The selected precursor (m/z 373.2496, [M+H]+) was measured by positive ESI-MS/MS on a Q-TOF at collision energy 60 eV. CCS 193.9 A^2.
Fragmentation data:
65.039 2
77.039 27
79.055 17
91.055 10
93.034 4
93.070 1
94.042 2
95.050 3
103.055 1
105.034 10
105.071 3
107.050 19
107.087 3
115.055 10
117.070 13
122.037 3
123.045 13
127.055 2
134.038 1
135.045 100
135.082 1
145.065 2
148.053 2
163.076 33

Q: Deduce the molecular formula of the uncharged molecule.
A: C22H32N2O3
Q: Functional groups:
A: amide; secondary amine; benzene ring; piperidine
Q: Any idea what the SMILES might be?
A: O=C(C1CCCCC1)N1CCC(NCc2cccc3c2OCCCO3)CC1
Q: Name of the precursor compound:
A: 1-cyclohexanecarbonyl-N-[(3,4-dihydro-2H-1,5-benzodioxepin-6-yl)methyl]piperidin-4-amine
